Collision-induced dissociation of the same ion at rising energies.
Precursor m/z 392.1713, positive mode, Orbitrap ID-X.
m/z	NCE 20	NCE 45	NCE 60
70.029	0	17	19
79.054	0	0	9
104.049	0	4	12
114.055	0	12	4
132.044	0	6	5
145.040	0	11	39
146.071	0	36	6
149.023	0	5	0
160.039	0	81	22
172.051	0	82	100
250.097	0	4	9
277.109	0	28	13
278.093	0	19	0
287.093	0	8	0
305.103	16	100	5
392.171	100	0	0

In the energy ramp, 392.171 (C21H22N5O3+) starts as the base peak and 172.051 (C9H6N3O+) ends as it.
Which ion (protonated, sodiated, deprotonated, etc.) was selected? [M+H]+. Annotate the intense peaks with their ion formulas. 305.103 C17H13N4O2+; 277.109 C16H13N4O+; 172.051 C9H6N3O+; 160.039 C9H6NO2+; 146.071 C8H8N3+; 145.040 C8H5N2O+; 114.055 C5H8NO2+; 104.049 C7H6N+. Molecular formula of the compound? C21H21N5O3. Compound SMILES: c1cc(NC(=O)c2ccc(-n3cnnc3)cc2)c(C)c(C(=O)N2CCOCC2)c1.
